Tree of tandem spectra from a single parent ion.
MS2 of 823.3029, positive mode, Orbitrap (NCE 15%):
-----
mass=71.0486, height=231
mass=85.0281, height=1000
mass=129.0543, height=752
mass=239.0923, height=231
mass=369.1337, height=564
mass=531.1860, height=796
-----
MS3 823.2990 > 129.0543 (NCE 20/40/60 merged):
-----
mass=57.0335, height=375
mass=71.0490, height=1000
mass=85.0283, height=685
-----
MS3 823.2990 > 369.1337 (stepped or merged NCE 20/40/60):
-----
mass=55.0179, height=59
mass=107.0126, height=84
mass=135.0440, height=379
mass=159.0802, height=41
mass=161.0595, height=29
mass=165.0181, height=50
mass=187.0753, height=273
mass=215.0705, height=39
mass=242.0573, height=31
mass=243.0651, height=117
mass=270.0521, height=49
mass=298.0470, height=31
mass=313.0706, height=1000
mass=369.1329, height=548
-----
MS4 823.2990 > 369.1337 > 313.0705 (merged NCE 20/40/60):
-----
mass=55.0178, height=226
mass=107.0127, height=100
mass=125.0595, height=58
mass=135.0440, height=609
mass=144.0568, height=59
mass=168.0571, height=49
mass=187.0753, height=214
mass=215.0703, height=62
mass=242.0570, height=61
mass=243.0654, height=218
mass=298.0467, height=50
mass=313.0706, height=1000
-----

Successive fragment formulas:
C39H51O19+ -(C33H42O16)-> C6H9O3+
C39H51O19+ -(C18H30O13)-> C21H21O6+ -(C4H8)-> C17H13O6+
Selected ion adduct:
[M+H]+
What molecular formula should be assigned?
C39H50O19
What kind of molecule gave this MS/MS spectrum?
Phenylpropanoids and polyketides > Flavonoids > Flavonoid glycosides
Biosynthetic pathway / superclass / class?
Shikimates and Phenylpropanoids; Flavonoids
Proper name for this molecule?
Epimedin C
Which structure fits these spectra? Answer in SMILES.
COc1ccc(-c2oc3c(CC=C(C)C)c(OC4OC(CO)C(O)C(O)C4O)cc(O)c3c(=O)c2OC2OC(C)C(O)C(O)C2OC2OC(C)C(O)C(O)C2O)cc1
